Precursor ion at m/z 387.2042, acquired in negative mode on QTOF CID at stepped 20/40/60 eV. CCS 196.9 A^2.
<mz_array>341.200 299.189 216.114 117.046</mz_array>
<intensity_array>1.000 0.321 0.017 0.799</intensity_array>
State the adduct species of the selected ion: [M+HCOO]-
Best-fit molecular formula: C19H26N4O2
Deduced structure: CC(=O)N1CCCCC1CC(=O)NCCCn1cnc2ccccc21
